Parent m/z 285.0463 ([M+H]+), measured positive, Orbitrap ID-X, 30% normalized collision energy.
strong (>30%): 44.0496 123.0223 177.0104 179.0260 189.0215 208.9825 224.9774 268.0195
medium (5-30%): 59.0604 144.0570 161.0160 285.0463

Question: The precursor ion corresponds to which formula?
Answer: C12H14ClN2O2S+
Question: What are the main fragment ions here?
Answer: 268.0195 C12H11ClNO2S+, 224.9774 C10H6ClO2S+, 208.9825 C10H6ClOS+, 161.0160 C10H6Cl+, 123.0223 C2H7N2O2S+, 59.0604 C2H7N2+, 44.0496 C2H6N+
Question: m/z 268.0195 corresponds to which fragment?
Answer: C12H11ClNO2S+
Question: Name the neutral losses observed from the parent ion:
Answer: H3N (ammonia) to 268.0195
Question: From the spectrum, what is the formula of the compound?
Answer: C12H13ClN2O2S
Question: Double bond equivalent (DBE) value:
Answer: 7
Question: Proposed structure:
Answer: NCCNS(=O)(=O)c1cccc2c(Cl)cccc12
